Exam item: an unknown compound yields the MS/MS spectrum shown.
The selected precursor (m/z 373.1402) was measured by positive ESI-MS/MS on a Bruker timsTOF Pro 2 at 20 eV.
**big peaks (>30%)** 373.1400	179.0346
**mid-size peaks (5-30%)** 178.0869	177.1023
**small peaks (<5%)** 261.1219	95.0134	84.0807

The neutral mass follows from [M+H]+ as 373.1402 - 1.0073 = 372.1329 Da.
Taking C19H20N2O6 from the 108 candidates at 10 ppm (+2.1 ppm error, RDBE 11).
Fragment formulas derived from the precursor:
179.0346 C9H7O4+, loss of C10H14N2O2
178.0869 C10H12NO2+, loss of C9H9NO4
177.1023 C10H13N2O+, loss of C9H8O5
95.0134 C5H3O2+, loss of C14H18N2O4
84.0807 C5H10N+, loss of C14H11NO6; tetrahydropyridinium (piperidine type)
Parts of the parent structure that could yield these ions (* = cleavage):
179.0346 *C(=O)c1cccc(OCC(=O)O)c1
178.0869 *C1CCN(C(=O)c2ccoc2)CC1
95.0134 *C(=O)c1ccoc1
84.0807 *C1CCN(*)CC1
Structure: O=C(O)COc1cccc(C(=O)NC2CCN(C(=O)c3ccoc3)CC2)c1 (C19H20N2O6).
